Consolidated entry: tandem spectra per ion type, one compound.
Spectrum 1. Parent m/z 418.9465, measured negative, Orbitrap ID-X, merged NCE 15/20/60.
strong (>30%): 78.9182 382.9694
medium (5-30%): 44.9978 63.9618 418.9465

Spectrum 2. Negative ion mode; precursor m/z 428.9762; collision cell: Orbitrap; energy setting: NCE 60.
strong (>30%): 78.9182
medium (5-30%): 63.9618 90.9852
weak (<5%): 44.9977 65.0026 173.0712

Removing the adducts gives 383.9771 from 418.9465 as [M+Cl]-, 383.9780 from 428.9762 as [M+HCOO]-.
Formula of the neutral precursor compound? C14H13BrN2O4S. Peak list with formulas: from the [M+Cl]- precursor, 382.9694 C14H12BrN2O4S-; 78.9182 Br-; 63.9618 O2S-. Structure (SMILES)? O=C(Nc1cccc(N2CCCS2(=O)=O)c1)c1ccc(Br)o1.
